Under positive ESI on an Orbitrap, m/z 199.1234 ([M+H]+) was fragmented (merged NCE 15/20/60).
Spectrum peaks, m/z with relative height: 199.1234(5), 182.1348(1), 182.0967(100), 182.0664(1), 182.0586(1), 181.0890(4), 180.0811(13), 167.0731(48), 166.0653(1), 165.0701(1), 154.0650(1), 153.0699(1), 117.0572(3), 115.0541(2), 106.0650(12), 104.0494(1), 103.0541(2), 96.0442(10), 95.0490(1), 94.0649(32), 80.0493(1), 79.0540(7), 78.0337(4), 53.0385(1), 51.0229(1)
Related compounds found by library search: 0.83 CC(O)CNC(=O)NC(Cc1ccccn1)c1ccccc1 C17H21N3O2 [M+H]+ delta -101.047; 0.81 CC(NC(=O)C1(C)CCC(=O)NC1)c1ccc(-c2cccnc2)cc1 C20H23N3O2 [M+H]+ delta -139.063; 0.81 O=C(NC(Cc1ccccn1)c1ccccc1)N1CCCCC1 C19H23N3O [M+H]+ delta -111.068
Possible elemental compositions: C13H14N2 (+2.1 ppm), C10H15FN2O (-3.6 ppm)
Elemental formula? C13H14N2
Losses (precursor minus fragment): H3N (ammonia) to 182.0967
Name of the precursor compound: Lanicemine
Which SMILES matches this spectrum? c1ccccc1C(N)Cc1ccccn1
